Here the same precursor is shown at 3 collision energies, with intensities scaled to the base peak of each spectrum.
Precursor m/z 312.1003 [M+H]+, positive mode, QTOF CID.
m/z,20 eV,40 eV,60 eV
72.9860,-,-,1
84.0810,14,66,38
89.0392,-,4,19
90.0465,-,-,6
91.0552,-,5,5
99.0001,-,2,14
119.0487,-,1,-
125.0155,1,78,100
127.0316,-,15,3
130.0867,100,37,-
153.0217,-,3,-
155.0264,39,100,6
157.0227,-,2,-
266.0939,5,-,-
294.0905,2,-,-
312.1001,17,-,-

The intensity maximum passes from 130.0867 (C6H12NO2+) at low energy to 125.0155 (C7H6Cl+) at high energy.
fragments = 155.0264 C8H8ClO+; 130.0867 C6H12NO2+; 127.0316 C7H8Cl+; 125.0155 C7H6Cl+; 99.0001 C5H4Cl+; 89.0392 C7H5+; 84.0810 C5H10N+
formula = C15H18ClNO4
smiles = COc1ccc(Cl)cc1CC(=O)N1CCCCC1C(=O)O
